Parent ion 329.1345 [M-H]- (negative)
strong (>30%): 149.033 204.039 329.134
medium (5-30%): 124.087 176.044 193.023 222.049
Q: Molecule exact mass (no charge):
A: 330.1416
Q: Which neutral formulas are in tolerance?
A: C13H17F3N6O (+0.6 ppm), C17H27ClO2S (-0.8 ppm), C10H27ClN6S2 (-2.8 ppm); 31 CHNOPSFCl formulas within 5 ppm
Q: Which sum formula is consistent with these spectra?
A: C13H17F3N6O
Q: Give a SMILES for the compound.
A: CCc1nn(C)cc1NC(=O)NCc1cc(C(F)(F)F)nn1C
Q: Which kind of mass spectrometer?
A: Orbitrap ID-X
Q: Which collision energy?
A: 20% (normalized)
